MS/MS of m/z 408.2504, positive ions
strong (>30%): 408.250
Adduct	[M+H]+
Neutral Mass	407.2434
Candidate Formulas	C22H29N7O (-0.6 ppm), C24H32F3NO (-1.2 ppm), C19H38FN3OS2 (-2.2 ppm), C19H35F2N3O2S (+3.2 ppm), C21H42ClNS2 (-3.9 ppm); 23 CHNOPSFCl formulas within 5 ppm
Formula	C22H29N7O
Rdbe	12
Instrument	Orbitrap ID-X
Collision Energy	NCE 20
